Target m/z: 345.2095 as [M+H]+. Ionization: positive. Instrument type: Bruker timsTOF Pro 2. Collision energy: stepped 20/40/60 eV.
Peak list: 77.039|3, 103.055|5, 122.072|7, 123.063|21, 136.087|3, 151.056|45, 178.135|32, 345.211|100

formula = C19H25FN4O
fragments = 151.056 C9H8FO+, 136.087 C7H10N3+, 122.072 C6H8N3+, 103.055 C8H7+
diagnostic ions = 77.039 = phenyl
smiles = Cc1cc(C(=O)NCCCc2nnc3n2CCCCC3)cc(C)c1F
